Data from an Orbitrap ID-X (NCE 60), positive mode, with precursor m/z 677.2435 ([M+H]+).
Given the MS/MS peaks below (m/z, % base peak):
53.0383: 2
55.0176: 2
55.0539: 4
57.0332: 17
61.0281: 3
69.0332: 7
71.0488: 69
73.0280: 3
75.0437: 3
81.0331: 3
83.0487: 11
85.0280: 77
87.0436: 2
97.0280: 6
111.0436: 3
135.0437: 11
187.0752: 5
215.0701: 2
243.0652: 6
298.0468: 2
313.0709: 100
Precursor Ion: C33H41O15+
Formula: C33H40O15
Class: Phenylpropanoids and polyketides > Flavonoids > Flavonoid glycosides
Np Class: Shikimates and Phenylpropanoids > Flavonoids > Flavonols
Groups: phenol; alcohol; methoxy; glycoside; benzene ring; prenyl
Name: Sagittatoside A
Smiles: COc1ccc(-c2oc3c(CC=C(C)C)c(O)cc(O)c3c(=O)c2OC2OC(C)C(O)C(O)C2OC2OC(CO)C(O)C(O)C2O)cc1
Reported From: Epimedium sagittatum, Epimedium grandiflorum, Epimedium diphyllum
